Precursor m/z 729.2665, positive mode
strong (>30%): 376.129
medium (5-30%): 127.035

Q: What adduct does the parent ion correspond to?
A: [2M+Na]+
Q: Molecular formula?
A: C18H24ClNO4
Q: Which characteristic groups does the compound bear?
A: carboxylic acid, amide, benzene ring, piperidine, aryl chloride
Q: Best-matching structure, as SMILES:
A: Cc1cc(OCC(=O)N2CCCC(CCC(=O)O)C2)cc(C)c1Cl
Q: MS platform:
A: Bruker timsTOF Pro 2
Q: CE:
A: stepped 20/40/60 eV
Q: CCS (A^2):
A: 250.4
